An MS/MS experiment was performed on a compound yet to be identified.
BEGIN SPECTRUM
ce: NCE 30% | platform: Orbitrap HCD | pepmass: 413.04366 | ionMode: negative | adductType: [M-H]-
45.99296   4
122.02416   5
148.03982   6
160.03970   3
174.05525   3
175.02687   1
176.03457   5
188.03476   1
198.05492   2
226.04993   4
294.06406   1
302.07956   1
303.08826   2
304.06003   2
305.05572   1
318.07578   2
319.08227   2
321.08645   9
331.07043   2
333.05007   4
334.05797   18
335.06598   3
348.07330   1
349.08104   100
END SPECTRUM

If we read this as [M-H]-, the neutral should be 413.04366 + 1.0073 = 414.0509 Da.
Of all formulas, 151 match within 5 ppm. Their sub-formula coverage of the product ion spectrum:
C12H17ClF2N6O2S2 -0.4 ppm, 76%
C13H15N6O6PS -0.5 ppm, 81%
C14H15ClN6O5S -0.9 ppm, 87%
C15H18F3O6PS -1.1 ppm, 76%
C19H14N2O7S -3.0 ppm, 97%
C19H14N2O7S accounts for the largest share of fragment intensity and is selected (-3.0 ppm, RDBE 14).
Reading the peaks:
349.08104 C19H13N2O5-, loss of sulfur dioxide (O2S)
334.05797 C18H10N2O5-, loss of CH3O2S
333.05007 C18H9N2O5-, loss of CH4O2S
321.08645 C18H13N2O4-, loss of CO3S
226.04993 C13H8NO3-, loss of C6H5NO4S
176.03457 C9H6NO3-, loss of C10H7NO4S
148.03982 C8H6NO2-, loss of C11H7NO5S
122.02416 C6H4NO2-, loss of C13H9NO5S
45.99296 NO2-, loss of C19H13NO5S
Cleaved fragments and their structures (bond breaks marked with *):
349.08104 *CC(=Cc1ccc([N+](=O)[O-])cc1)C(=O)C(=Cc1ccc([N+](=O)[O-])cc1)C*
Structure: O=C1C(=Cc2ccc([N+](=O)[O-])cc2)CS(=O)(=O)CC1=Cc1ccc([N+](=O)[O-])cc1 (C19H14N2O7S).
